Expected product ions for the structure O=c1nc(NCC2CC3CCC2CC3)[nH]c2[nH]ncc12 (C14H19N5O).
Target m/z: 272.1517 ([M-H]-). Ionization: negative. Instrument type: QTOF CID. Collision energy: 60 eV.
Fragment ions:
106.0286 (0.210); 108.0201 (0.033); 133.0157 (0.074); 150.0433 (0.022); 161.1086 (0.090); 163.1243 (1.000)
